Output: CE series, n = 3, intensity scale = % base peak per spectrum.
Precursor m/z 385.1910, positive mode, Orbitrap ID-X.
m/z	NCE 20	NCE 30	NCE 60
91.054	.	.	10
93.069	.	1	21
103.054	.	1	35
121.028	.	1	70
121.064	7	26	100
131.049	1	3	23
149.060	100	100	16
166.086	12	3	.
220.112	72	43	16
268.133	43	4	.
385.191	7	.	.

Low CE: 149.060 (C9H9O2+) most intense. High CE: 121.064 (C8H9O+) most intense.
{"adduct": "[M+H]+", "fragments": "268.133 C17H18NO2+; 220.112 C16H14N+; 166.086 C9H12NO2+; 149.060 C9H9O2+; 131.049 C9H7O+; 121.064 C8H9O+; 121.028 C7H5O2+; 103.054 C8H7+", "formula": "C25H24N2O2", "smiles": "CCOc1ccccc1C(=O)NCC(c1ccccc1)c1c[nH]c2ccccc12"}
